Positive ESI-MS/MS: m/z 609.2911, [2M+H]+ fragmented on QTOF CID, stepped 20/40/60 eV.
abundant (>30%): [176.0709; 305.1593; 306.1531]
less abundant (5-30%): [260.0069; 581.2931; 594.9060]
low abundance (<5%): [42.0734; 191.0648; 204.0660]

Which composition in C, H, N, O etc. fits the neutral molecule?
C16H20N2O4
Candidate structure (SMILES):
CCC(=O)Nc1cccc(C(=O)N2CC(C)C(C(=O)O)C2)c1
